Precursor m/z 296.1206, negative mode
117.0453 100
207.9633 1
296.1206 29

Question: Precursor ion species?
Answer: [M-H]-
Question: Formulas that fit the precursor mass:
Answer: C17H16FN3O (+0.5 ppm), C10H24N3O3PS (+0.9 ppm), C7H14F3N9O (+1.8 ppm), C9H20FN5O3S (+2.7 ppm), C14H17F2N3O2 (-3.4 ppm); 12 CHNOPSFCl formulas within 5 ppm
Question: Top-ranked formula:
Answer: C17H16FN3O
Question: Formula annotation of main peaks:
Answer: 117.0453 C7H5N2-
Question: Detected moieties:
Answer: amide; benzene ring; pyrazole; aryl fluoride
Question: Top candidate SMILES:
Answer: CC(Cn1ncc2ccccc21)C(=O)Nc1ccc(F)cc1
Question: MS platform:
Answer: Orbitrap ID-X
Question: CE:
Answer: merged NCE 20/30/60
